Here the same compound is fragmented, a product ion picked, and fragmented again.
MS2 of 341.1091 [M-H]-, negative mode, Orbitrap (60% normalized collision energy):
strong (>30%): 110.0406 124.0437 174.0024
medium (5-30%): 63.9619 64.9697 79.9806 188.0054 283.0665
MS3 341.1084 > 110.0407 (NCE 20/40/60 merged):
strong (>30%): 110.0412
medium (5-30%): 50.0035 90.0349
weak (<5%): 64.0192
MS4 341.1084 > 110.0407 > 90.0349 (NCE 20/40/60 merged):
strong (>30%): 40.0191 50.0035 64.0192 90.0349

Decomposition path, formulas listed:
C14H18FN4O3S- -(C8H13N3O3S)-> C6H5FN- -(FH)-> C6H4N-
FORMULA: C14H19FN4O3S
SMILES: CC(CO)NS(=O)(=O)c1cc(F)ccc1NCc1ccn(C)n1
